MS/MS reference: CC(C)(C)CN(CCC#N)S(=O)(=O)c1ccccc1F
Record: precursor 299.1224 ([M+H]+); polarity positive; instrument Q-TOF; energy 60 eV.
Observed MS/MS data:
71.0836 3
74.0154 9
74.0213 3
75.0235 33
95.0300 100
111.0236 2
123.0345 3
